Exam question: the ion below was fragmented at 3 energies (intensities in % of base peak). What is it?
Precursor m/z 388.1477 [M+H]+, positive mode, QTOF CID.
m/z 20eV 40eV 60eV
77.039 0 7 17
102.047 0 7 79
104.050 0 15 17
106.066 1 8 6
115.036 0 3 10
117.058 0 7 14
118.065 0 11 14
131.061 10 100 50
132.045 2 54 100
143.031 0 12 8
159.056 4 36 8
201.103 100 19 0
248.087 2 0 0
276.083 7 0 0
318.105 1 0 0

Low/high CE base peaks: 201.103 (C12H13N2O+) / 132.045 (C8H6NO+).
Main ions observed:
201.103 C12H13N2O+, 143.031 C7H5F2O+, 132.045 C8H6NO+, 131.061 C8H7N2+, 118.065 C8H8N+, 117.058 C8H7N+, 115.036 C6H5F2+, 104.050 C7H6N+
Neutral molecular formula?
C20H19F2N3O3
In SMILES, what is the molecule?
CCCc1nc(C(NC(=O)COc2ccc(F)cc2F)c2ccccc2)no1
